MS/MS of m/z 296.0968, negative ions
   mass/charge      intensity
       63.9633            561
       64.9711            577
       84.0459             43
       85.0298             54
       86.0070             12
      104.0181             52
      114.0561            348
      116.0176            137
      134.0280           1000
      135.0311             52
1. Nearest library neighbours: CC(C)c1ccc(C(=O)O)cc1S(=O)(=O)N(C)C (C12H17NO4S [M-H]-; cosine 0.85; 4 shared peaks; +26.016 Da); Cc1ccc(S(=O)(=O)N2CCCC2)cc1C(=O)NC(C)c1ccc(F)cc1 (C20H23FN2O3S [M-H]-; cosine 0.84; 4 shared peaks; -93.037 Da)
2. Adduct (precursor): [M-H]-
3. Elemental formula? C14H19NO4S
4. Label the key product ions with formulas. 134.0280 C4H8NO2S-, 116.0176 C4H6NOS-, 114.0561 C5H8NO2-, 64.9711 HO2S-, 63.9633 O2S-
5. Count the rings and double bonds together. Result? 6
6. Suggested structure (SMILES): CC(CS(=O)(=O)N1CC(C)(C(=O)O)C1)c1ccccc1
7. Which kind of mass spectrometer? Bruker timsTOF Pro 2
8. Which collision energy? 40 eV
9. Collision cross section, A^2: 168.1
